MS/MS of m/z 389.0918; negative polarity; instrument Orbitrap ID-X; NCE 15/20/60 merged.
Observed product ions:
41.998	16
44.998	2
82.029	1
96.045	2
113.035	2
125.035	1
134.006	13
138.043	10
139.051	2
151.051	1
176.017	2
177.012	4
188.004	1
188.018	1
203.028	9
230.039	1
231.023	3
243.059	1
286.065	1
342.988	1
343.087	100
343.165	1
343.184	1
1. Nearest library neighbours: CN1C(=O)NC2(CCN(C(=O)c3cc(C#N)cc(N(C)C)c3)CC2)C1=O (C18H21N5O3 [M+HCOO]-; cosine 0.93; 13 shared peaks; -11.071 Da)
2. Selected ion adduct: [M+HCOO]-
3. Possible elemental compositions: C11H16F4N4O2S (+1.7 ppm), C16H16N4O3S (-2.1 ppm), C10H18ClF5N2O3 (+2.9 ppm), C9H21N4O6PS (+4.8 ppm); 47 CHNOPSFCl formulas within 5 ppm
4. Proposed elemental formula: C16H16N4O3S
5. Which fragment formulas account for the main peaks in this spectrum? 343.087 C16H15N4O3S-, 203.028 C10H7N2OS-, 177.012 C8H5N2OS-, 138.043 C6H6N2O2-, 134.006 C7H4NS-, 41.998 CNO-
6. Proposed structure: CN1C(=O)NC2(CCN(C(=O)c3ccc4ncsc4c3)CC2)C1=O
